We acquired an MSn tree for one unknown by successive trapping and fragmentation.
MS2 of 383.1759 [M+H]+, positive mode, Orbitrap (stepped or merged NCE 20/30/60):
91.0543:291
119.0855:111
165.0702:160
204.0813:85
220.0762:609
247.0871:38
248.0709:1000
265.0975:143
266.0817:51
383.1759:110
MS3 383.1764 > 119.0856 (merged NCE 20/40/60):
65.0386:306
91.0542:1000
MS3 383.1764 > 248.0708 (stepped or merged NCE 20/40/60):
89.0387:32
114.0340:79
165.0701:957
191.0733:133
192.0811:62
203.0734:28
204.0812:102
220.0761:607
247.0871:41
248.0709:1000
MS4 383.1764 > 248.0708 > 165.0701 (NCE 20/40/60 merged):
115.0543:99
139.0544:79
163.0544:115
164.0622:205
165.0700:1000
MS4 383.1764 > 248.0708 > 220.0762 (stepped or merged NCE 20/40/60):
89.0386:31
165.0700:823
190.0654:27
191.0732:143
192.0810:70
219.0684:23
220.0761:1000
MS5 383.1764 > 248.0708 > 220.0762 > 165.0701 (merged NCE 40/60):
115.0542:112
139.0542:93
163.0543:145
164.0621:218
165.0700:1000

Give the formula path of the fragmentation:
C25H23N2O2+ -(C16H12N2O2)-> C9H11+
C25H23N2O2+ -(C9H13N)-> C16H10NO2+ -(CO)-> C15H10NO+ -(C2HNO)-> C13H9+
Elemental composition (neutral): C25H22N2O2
Which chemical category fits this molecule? Organoheterocyclic compounds > Quinolines and derivatives
Inferred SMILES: CCC(NC(=O)c1c(O)c(-c2ccccc2)nc2ccccc12)c1ccccc1
